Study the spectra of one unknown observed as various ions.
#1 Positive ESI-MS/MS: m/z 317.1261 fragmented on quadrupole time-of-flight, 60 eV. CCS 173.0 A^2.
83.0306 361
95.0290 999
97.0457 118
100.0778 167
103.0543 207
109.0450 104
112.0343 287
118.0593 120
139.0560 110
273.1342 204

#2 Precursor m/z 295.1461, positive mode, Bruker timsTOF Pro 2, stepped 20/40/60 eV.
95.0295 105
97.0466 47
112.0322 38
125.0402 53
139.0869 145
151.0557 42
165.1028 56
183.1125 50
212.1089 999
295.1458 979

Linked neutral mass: 294.1369 from 317.1261 as [M+Na]+, 294.1388 from 295.1461 as [M+H]+
Question: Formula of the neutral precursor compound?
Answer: C15H19FN2O3
Question: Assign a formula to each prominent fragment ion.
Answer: from the [M+H]+ precursor, 212.1089 C11H15FNO2+; 165.1028 C9H13N2O+; 139.0869 C7H11N2O+; 125.0402 C7H6FO+; 95.0295 C6H4F+
Question: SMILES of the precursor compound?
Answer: Cc1cc(CN(C)CC(O)COc2ccc(F)cc2)no1
